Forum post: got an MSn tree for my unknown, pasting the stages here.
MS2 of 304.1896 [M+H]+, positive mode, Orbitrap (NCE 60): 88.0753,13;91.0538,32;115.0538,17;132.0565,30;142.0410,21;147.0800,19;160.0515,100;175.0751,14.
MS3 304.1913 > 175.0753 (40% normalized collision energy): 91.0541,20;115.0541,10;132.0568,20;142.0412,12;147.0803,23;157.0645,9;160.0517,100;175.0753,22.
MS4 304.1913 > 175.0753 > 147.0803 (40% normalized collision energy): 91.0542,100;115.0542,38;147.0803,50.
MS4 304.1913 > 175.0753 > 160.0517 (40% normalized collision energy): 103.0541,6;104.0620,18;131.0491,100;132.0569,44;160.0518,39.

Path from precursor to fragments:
C18H26NO3+ -(C7H15NO)-> C11H11O2+ -(CO)-> C10H11O+
C18H26NO3+ -(C7H15NO)-> C11H11O2+ -(CH3)-> C10H8O2+
{"formula": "C18H25NO3", "smiles": "COc1ccc(C2CC2C(=O)N2CCC(C)OC(C)C2)cc1", "name": "(2RS,7SR)-4-[(1RS&,2RS&)-2-(4-methoxyphenyl)cyclopropanecarbonyl]-2,7-dimethyl-1,4-oxazepane"}
